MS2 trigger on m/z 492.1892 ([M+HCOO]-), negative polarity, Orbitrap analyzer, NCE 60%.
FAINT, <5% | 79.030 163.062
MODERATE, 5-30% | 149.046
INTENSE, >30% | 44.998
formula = C24H25N5O4
rdbe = 15
smiles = COc1cccc(C(O)CN(Cc2ccccc2)C(=O)Cn2cnc3c(cnn3C)c2=O)c1
